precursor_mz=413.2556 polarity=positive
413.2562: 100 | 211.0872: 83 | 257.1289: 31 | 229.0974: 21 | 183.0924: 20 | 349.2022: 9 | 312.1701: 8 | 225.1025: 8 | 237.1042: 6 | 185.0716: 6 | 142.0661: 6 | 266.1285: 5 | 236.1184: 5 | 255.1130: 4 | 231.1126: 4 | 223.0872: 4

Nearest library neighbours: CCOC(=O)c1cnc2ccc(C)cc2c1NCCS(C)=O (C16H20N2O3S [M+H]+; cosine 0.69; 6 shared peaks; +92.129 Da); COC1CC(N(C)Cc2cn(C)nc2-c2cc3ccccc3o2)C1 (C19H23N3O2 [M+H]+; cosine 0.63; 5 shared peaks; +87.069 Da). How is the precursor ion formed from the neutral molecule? [M+H]+. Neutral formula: C23H32N4O3. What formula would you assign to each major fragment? 349.2022 C21H25N4O+; 312.1701 C18H22N3O2+; 257.1289 C15H17N2O2+; 237.1042 C15H13N2O+; 229.0974 C13H13N2O2+; 225.1025 C14H13N2O+; 211.0872 C13H11N2O+; 183.0924 C12H11N2+. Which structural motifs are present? ester, amide, tertiary amine, benzene ring, pyridine, piperazine. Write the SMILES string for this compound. CCOC(=O)c1c(N2CCN(CC(=O)NC(C)CC)CC2)nc2ccccc2c1C. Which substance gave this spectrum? ethyl 2-(4-{[(butan-2-yl)carbamoyl]methyl}piperazin-1-yl)-4-methylquinoline-3-carboxylate. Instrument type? Bruker timsTOF Pro 2. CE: 20/40/60 eV combined. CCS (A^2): 202.3.
